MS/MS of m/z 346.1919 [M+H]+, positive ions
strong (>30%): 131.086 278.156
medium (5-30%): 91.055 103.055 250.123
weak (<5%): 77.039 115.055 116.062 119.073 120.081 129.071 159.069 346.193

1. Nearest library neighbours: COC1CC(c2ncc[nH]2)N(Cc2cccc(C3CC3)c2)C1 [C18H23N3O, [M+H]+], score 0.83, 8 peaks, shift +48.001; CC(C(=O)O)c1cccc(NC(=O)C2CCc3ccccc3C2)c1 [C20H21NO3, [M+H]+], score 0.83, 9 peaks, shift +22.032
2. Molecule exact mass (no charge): 345.1841
3. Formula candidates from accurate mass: C22H23N3O (+1.5 ppm), C19H24FN3O2 (-1.8 ppm), C14H24F5N3O (+1.9 ppm); 37 CHNOPSFCl formulas within 10 ppm
4. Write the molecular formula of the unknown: C22H23N3O
5. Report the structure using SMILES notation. C1(C(=O)NCc2ccc(Cn3cccn3)cc2)(c2ccccc2)CCC1
6. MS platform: Bruker timsTOF Pro 2
7. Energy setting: 20/40/60 eV combined
8. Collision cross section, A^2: 180.7
